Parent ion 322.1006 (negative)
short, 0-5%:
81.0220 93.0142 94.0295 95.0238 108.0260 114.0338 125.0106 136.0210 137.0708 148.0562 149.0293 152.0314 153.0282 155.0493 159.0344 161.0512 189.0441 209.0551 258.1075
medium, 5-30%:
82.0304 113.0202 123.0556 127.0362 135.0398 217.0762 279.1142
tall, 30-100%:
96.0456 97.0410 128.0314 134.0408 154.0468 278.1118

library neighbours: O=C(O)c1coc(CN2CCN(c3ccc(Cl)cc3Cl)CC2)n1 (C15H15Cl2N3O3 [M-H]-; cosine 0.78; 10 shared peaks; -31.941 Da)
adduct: [M-H]-
formula: C15H15F2N3O3
fragments: 278.1118 C14H14F2N3O-, 154.0468 C8H6F2N-, 134.0408 C8H5FN-
neutral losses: CO2 (carbon dioxide) to 278.1118
smiles: O=C(O)c1coc(CN2CCN(c3cc(F)ccc3F)CC2)n1
instrument: Bruker timsTOF Pro 2
collision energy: 40 eV
ccs: 187.5
